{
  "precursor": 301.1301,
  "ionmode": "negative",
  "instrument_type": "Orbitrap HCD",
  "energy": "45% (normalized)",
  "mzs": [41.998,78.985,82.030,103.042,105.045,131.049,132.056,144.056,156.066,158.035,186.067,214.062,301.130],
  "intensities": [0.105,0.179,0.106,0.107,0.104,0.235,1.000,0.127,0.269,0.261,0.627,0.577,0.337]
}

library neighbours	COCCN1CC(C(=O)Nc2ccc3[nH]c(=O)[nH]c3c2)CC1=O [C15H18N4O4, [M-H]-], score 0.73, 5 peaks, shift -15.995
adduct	[M-H]-
formula	C15H18N4O3
fragments	214.062 C11H8N3O2-, 186.067 C10H8N3O-, 132.056 C7H6N3-
smiles	n1cc2cc(NC(=O)C3CC(=O)N(CCOC)C3)ccc2[nH]1
